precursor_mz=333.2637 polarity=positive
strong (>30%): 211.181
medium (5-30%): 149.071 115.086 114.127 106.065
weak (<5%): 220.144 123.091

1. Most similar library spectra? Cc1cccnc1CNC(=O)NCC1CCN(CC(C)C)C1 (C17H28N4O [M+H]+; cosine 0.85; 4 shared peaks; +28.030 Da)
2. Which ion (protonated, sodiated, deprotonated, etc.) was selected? [M+H]+
3. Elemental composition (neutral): C19H32N4O
4. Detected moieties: tertiary amine; urea; pyridine; piperidine
5. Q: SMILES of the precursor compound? CC1CC(C)CN(C(C)(C)CNC(=O)NCCc2ccccn2)C1
6. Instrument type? Orbitrap ID-X
7. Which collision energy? NCE 30
